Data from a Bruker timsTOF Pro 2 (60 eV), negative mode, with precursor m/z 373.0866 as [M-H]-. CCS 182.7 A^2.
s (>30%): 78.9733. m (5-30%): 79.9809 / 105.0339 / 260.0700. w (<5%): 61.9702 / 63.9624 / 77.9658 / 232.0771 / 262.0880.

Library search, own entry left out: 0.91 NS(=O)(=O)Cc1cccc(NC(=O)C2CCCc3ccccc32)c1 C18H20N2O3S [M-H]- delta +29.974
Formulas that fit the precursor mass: C18H18N2O5S (+0.6 ppm), C17H20ClFO6 (+1.7 ppm), C16H17F3N2O3S (+7.2 ppm); 149 CHNOPSFCl formulas within 10 ppm
Formula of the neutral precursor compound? C18H18N2O5S
Formula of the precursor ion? C18H17N2O5S-
Putative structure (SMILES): NS(=O)(=O)Cc1cccc(C(=O)N2Cc3ccccc3CC2C(=O)O)c1
